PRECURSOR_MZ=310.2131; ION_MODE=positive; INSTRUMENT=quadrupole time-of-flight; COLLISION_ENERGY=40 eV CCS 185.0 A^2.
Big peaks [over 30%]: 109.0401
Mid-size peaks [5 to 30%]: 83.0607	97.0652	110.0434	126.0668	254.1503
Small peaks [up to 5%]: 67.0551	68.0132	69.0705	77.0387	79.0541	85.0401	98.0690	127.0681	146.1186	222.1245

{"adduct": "[M+H]+", "neutral_mass": "309.2052", "precursor_ion": "C16H28N3O3+", "fragments": "126.0668 C5H8N3O+, 109.0401 C5H5N2O+, 97.0652 C6H9O+", "formula": "C16H27N3O3", "rdbe": "5", "groups": "amide, methoxy, pyrazole", "smiles": "COCC1(NC(=O)c2cn(C(C)(C)C)nc2C)CCOCC1"}
